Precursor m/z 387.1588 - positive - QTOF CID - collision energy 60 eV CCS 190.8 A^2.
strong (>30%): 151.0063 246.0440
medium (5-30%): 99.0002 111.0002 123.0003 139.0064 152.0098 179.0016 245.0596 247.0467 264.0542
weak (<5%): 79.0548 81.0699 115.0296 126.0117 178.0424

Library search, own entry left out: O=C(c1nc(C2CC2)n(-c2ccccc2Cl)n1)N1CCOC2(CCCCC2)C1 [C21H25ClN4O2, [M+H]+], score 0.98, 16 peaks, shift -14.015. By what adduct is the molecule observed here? [M+H]+. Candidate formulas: C20H23ClN4O2 (+1.5 ppm), C19H31O2PS2 (+3.1 ppm), C19H28FO3PS (+8.9 ppm), C10H27ClN10S2 (-9.0 ppm); 111 CHNOPSFCl formulas within 10 ppm. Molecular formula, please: C20H23ClN4O2. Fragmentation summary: 246.0440 C12H9ClN3O+, 111.0002 C6H4Cl+, 81.0699 C6H9+, 79.0548 C6H7+. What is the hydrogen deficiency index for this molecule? 11. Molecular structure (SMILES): O=C(c1nc(C2CC2)n(-c2ccccc2Cl)n1)N1CCOC2(CCCC2)C1. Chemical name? 9-[1-(2-chlorophenyl)-5-cyclopropyl-1H-1,2,4-triazole-3-carbonyl]-6-oxa-9-azaspiro[4.5]decane.
